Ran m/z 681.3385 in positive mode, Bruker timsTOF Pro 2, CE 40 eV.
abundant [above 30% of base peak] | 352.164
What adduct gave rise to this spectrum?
[2M+Na]+
MONOISOTOPIC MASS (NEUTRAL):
329.1739
Elemental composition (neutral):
C18H23N3O3
Which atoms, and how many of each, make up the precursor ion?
C36H46N6NaO6+
Peak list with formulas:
352.164 C18H23N3NaO3+
